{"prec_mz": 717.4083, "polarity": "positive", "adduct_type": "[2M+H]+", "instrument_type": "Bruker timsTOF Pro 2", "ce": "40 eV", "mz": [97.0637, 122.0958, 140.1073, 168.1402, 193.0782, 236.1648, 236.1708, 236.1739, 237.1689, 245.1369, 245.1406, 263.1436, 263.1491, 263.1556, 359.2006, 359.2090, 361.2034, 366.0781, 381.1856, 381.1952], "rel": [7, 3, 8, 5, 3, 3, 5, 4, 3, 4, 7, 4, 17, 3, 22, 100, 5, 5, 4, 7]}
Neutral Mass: 358.2005
Formula: C19H26N4O3
Fragments: 359.2090 C19H27N4O3+, 245.1406 C13H17N4O+, 236.1648 C14H22NO2+, 168.1402 C10H18NO+, 140.1073 C8H14NO+, 122.0958 C8H12N+, 97.0637 C6H9O+
Smiles: CC1(C)CN(C(=O)C2CC2(C)C)CC2(CN(C(=O)c3cnccn3)C2)O1
